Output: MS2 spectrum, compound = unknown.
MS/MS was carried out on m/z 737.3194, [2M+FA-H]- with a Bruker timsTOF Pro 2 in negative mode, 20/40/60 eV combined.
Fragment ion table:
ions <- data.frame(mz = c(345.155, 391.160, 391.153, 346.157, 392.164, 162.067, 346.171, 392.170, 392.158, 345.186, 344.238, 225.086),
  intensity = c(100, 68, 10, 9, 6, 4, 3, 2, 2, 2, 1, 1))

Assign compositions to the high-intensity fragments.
345.155 C15H20F3N4O2-; 162.067 C8H8N3O-
Formula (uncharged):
C15H21F3N4O2
How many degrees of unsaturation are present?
6
Groups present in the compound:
methoxy; urea; piperidine; pyrazole; trifluoromethyl
Structure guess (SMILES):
COC1(C(F)(F)F)CCN(C(=O)NC2CCCc3cn[nH]c32)CC1
